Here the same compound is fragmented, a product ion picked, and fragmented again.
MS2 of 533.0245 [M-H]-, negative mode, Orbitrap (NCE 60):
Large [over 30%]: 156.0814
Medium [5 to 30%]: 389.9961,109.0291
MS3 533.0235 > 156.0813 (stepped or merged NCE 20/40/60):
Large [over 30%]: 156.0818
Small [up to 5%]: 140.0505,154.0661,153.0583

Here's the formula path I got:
C25H17Cl3FN2O4- -(C14H7Cl3FNO4)-> C11H10N-
{"formula": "C25H18Cl3FN2O4", "smiles": "Cc1cn(C(=O)c2c(-c3c(Cl)cc(Cl)cc3Cl)noc2C(C)(C)F)c2cccc(C=CC(=O)O)c12", "name": "Safusidenib"}
